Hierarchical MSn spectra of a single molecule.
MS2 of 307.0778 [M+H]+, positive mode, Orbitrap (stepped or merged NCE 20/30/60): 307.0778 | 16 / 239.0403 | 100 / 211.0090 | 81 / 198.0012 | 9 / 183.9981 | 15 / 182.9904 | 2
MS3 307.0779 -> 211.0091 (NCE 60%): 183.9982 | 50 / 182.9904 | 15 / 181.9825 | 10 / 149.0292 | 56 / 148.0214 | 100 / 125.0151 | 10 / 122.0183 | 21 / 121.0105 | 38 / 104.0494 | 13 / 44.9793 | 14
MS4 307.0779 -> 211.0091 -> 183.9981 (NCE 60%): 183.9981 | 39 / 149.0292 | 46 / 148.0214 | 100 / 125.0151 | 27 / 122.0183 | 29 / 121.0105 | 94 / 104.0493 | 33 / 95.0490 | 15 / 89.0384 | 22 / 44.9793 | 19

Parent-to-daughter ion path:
C14H16ClN4S+ -(C5H8N2)-> C9H8ClN2S+ -(CHN)-> C8H7ClNS+
Formula: C14H15ClN4S
Smiles: Cc1cc(Cl)cc2sc(NCCCn3ccnc3)nc12
